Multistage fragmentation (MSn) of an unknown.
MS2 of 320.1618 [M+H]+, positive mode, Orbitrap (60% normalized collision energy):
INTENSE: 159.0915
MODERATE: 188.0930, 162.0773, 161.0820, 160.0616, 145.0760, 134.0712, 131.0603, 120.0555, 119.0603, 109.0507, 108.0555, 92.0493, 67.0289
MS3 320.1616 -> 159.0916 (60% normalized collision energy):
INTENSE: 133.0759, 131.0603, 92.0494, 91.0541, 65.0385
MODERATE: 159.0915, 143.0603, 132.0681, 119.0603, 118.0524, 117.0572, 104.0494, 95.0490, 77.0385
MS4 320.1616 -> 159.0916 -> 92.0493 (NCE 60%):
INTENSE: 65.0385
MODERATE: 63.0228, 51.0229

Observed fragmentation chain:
C17H18N7+ -(C7H7N5)-> C10H11N2+
{"formula": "C17H17N7", "smiles": "Cc1cc(N2CC(n3c(C)nc4ccccc43)C2)n2ncnc2n1"}
